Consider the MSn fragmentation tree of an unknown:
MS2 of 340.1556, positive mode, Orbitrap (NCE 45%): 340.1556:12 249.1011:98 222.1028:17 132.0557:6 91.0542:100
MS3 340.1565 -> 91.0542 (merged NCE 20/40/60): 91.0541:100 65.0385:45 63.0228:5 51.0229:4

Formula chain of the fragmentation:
C21H18N5+ -(C14H11N5)-> C7H7+
{"adduct": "[M+H]+", "formula": "C21H17N5", "smiles": "c1ccc(Cn2c3ccccc3n3c(Nc4ccccc4)nnc23)cc1", "name": "9-benzyl-N-phenyl-9H-[1,2,4]triazolo[4,3-a]benzimidazol-3-amine"}
